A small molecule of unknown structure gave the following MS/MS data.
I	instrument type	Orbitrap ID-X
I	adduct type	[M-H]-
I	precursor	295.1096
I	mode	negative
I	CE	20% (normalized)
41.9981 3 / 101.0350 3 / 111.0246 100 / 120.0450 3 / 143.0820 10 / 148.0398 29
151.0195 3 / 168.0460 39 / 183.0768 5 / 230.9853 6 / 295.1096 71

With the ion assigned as [M-H]-, the free molecule has mass 295.1096 + 1.0073 = 296.1169.
Entry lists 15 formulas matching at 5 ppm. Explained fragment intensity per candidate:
C14H17FN2O4 -1.2 ppm, 97%
C9H18ClFN6O2 +1.7 ppm, 60%
C8H18FN6O3P +2.3 ppm, 81%
Formula C14H17FN2O4 matches the most product ion signal (-1.2 ppm, 7 rings plus double bonds).
Top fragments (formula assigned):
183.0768 C8H11N2O3-, loss of C6H5FO
148.0398 C8H6NO2-, loss of C6H10FNO2
143.0820 C6H11N2O2-, loss of C8H5FO2
111.0246 C6H4FO-, loss of C8H12N2O3
The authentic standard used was 1-[2-(2-fluorophenoxy)acetyl]-4-hydroxypiperidine-4-carboxamide, C14H17FN2O4, SMILES NC(=O)C1(O)CCN(C(=O)COc2ccccc2F)CC1.
